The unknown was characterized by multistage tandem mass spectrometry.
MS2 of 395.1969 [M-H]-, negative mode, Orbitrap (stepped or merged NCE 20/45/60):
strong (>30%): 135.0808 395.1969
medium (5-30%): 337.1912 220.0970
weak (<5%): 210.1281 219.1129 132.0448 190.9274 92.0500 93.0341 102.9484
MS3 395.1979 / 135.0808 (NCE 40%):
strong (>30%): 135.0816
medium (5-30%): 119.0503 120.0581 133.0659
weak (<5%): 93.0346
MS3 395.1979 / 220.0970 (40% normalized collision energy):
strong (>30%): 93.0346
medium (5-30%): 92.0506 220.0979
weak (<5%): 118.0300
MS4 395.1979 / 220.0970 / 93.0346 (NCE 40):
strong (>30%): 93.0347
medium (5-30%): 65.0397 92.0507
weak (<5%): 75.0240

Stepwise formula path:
C23H27N2O4-, minus C14H16N2O3 gives C9H11O-
Molecular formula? C23H28N2O4. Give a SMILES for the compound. CC(C)c1ccccc1OCC(=O)Nc1ccc(C(=O)NCC2CCCO2)cc1.
